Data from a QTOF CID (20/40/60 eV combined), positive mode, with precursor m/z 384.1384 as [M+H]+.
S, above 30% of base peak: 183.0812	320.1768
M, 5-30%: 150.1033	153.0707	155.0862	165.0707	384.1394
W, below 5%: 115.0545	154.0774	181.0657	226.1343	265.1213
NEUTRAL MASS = 383.1304
PRECURSOR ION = C20H22N3O3S+
FRAGMENTS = 183.0812 C13H11O+, 165.0707 C13H9+, 155.0862 C12H11+
FORMULA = C20H21N3O3S
GROUPS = benzene ring
SMILES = O=S(=O)(Cc1ccccc1Oc1ccccc1)c1nnc2n1CCCCC2
